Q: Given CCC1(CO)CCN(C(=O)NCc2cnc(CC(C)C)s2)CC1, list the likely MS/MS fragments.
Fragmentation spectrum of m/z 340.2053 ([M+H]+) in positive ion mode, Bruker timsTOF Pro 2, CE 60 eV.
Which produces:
strong (>30%): 112.0222 [C5H6NS+] 154.0204 [C6H6N2OS+] 197.0754 [C9H13N2OS+]
medium (5-30%): 99.0142 [C4H5NS+] 142.0692 [C7H12NS+] 155.0772 [C8H13NS+]
weak (<5%): 86.0064 [C3H4NS+] 138.0014 [C6H4NOS+] 141.0126 [C5H5N2OS+]
Collision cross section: 190.7
